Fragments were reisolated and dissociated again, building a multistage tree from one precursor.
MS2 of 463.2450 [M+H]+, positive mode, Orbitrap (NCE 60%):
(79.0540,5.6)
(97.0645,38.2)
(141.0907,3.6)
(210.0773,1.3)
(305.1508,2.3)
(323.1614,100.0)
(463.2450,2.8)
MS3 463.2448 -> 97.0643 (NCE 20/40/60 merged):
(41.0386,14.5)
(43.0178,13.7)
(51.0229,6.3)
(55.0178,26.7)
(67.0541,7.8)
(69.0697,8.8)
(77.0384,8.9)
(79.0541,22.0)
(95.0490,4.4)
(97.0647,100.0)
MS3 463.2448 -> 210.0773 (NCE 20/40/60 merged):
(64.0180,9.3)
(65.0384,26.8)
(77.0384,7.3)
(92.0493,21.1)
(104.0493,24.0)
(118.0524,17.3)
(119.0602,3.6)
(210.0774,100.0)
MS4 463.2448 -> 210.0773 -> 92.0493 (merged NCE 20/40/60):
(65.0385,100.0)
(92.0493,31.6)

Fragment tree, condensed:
C25H31N6O3+ -(C19H22N6O2)-> C6H9O+
C25H31N6O3+ -(C14H23NO3)-> C11H8N5+ -(C5H2N4)-> C6H6N+
{"formula": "C25H30N6O3", "smiles": "Nc1ccc(-c2nc(N3CC4CCC(C3)O4)c3cnn(C4CCC5(CC4)OCCO5)c3n2)cc1"}
